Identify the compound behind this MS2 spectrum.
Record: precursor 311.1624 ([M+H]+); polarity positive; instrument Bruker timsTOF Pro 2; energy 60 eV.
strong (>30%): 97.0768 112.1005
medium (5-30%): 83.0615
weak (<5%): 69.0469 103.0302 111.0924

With [M+H]+ as the ion type, we get M = 311.1624 - 1.0073 = 310.1551.
How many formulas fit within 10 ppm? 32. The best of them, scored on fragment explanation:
C16H18N6O +2.9 ppm, 100%
C16H26N2S2 +4.5 ppm, 100%
C15H22N2O5 +7.3 ppm, 100%
Explained-intensity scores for C16H18N6O and C16H26N2S2 are indistinguishable; the molecular formula is C16H18N6O (+2.9 ppm, RDBE 11).
Fragment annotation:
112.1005 C6H12N2+, loss of C10H7N4O
103.0302 C6H3N2+, loss of C10H16N4O
97.0768 C5H9N2+, loss of C11H10N4O
83.0615 C4H7N2+, loss of C12H12N4O
69.0469 C3H5N2+, loss of C13H14N4O
Our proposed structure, CCN1CCN(C(=O)c2ccc(C#N)cn2)CC1c1ncc[nH]1, matches the formula C16H18N6O.
